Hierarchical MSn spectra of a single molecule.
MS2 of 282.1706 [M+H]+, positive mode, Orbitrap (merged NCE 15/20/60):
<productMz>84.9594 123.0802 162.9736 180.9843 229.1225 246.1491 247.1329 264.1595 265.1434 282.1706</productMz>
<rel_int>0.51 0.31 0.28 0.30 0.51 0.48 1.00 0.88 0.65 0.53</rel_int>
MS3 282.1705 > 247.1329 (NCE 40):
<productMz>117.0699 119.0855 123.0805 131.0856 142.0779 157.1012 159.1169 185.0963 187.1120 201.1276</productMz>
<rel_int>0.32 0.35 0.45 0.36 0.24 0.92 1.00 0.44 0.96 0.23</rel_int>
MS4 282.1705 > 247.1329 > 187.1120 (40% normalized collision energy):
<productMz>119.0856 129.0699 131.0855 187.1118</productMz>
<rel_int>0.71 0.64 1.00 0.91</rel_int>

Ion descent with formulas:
C15H24NO4+ -(H5NO)-> C15H19O3+ -(C2H4O2)-> C13H15O+
Q: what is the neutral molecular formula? C15H23NO4
What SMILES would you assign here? CC1CC(=CCC(CC(N)=O)CC(=O)O)C(=O)C(C)C1
What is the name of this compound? Secocycloheximide A
